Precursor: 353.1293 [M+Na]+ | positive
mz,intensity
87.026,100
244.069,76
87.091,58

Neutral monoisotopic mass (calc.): 330.1402. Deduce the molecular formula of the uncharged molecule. C18H22N2O2S. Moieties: amide, benzene ring, thiophene. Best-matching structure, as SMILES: CCCN(CCC)C(=O)c1ccccc1NC(=O)c1cccs1. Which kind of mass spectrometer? Orbitrap ID-X. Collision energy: 45% (normalized).
